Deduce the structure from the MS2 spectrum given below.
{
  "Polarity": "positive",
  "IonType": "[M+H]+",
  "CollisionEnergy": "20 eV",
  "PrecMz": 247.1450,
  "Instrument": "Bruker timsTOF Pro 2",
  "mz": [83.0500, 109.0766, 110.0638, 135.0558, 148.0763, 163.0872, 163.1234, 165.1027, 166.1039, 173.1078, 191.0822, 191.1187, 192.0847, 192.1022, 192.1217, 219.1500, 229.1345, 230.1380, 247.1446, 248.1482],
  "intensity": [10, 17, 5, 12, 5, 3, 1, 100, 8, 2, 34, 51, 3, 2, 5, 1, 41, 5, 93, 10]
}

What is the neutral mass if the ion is [M+H]+? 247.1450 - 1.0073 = 246.1377 Da.
Within 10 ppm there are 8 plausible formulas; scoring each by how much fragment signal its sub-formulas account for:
C7H18N8S +0.9 ppm, 6%
C11H19FN2O3 -1.0 ppm, 6%
C14H18N2O2 +3.6 ppm, 85%
C9H19ClN6 +7.1 ppm, 24%
C7H15FN8O +9.9 ppm, 57%
Of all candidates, C14H18N2O2 explains the product ions best (+3.6 ppm, RDBE 7).
Top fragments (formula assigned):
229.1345 C14H17N2O+, loss of water (H2O)
191.1187 C11H15N2O+, loss of C3H4O
191.0822 C10H11N2O2+, loss of C4H8
165.1027 C9H13N2O+, loss of C5H6O
109.0766 C6H9N2+, loss of C8H10O2
Best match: 2-methyl-N-(3-propanamidophenyl)cyclopropane-1-carboxamide (C14H18N2O2), SMILES CCC(=O)Nc1cccc(NC(=O)C2CC2C)c1
